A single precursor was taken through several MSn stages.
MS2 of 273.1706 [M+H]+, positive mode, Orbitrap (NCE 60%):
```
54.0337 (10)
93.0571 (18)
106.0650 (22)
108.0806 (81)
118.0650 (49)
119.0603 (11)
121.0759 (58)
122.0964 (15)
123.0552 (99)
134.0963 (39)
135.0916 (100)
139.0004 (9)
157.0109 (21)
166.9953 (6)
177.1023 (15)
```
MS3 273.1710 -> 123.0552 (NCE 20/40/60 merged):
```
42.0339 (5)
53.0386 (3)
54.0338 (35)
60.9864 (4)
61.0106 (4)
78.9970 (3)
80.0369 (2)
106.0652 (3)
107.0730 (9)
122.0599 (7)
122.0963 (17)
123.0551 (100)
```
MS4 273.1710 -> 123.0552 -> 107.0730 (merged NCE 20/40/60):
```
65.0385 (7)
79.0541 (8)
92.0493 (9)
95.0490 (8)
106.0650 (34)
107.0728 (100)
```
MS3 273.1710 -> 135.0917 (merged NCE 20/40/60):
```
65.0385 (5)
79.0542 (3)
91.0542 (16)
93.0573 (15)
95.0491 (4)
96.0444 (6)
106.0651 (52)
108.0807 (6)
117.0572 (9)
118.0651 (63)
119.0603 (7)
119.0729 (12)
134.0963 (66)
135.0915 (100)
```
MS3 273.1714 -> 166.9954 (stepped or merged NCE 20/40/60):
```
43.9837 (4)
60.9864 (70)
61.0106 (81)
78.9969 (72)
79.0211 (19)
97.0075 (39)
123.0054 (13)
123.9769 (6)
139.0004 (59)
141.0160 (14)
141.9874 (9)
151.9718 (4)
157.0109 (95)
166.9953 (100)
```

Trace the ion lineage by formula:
C15H21N4O+ -(C9H14N2)-> C6H7N2O+
C15H21N4O+ -(C7H10N2O)-> C8H11N2+
Molecular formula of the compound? C15H20N4O. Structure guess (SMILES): CCc1cnccc1C(C)NC(=O)c1cc(C)nn1C.
